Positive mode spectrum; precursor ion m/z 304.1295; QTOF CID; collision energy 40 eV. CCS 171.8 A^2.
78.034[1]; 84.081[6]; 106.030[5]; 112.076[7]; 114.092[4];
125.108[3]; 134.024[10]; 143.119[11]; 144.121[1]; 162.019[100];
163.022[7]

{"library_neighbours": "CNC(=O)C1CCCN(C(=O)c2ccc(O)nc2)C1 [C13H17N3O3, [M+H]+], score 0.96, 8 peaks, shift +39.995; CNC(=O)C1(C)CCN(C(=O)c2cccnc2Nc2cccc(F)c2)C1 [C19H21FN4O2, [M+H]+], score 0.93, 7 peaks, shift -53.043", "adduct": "[M+H]+", "formula": "C15H17N3O4", "diagnostic_ions": "84.081 = tetrahydropyridinium (piperidine type)", "smiles": "CNC(=O)C1CCCN(C(=O)c2ccc3oc(=O)[nH]c3c2)C1", "name": "N-methyl-1-(2-oxo-2,3-dihydro-1,3-benzoxazole-5-carbonyl)piperidine-3-carboxamide"}
